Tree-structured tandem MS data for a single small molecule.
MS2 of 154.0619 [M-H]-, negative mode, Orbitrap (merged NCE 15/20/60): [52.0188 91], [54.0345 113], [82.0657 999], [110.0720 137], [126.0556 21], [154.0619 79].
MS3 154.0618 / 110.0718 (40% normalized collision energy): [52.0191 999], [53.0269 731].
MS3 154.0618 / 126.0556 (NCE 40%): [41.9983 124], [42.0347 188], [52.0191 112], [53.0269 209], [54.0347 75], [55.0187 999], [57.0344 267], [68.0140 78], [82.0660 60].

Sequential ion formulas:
C6H8N3O2-, minus CO2 gives C5H8N3-
C6H8N3O2-, minus N2 gives C6H8NO2-
Q: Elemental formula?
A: C6H9N3O2
Q: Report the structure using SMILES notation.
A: O=C(O)c1c(C)nnn1CC
Q: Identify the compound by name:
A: 1-ethyl-4-methyl-1H-1,2,3-triazole-5-carboxylic acid
